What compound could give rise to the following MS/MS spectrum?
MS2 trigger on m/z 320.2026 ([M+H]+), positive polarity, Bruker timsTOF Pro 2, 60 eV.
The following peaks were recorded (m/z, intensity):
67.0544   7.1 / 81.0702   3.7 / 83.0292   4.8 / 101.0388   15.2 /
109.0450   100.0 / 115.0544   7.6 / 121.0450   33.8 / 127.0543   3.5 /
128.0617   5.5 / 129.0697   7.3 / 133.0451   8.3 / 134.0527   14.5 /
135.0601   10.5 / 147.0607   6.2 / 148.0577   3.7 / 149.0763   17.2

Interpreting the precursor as [M+H]+ gives M = 320.2026 - 1.0073, i.e. 319.1953 Da.
My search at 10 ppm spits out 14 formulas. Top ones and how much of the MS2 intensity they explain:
C19H26FNO2 +1.8 ppm, 92%
C12H23F2N7O +6.6 ppm, 57%
C14H24F3N5 -9.6 ppm, 54%
In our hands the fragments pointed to C19H26FNO2: +1.8 ppm, RDBE 7.
The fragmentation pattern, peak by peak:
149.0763 C10H10F+, loss of C9H17NO2
134.0527 C9H7F+, loss of C10H20NO2
121.0450 C8H6F+, loss of C11H21NO2
109.0450 C7H6F+, loss of C12H21NO2; fluorobenzyl
101.0388 C8H5+, loss of C11H22FNO2
Annotated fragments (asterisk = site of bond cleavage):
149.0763 *C1(c2cccc(F)c2)CCC1
The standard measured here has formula C19H26FNO2 and structure O=C(NCC1CCCC(CO)C1)C1(c2cccc(F)c2)CCC1.
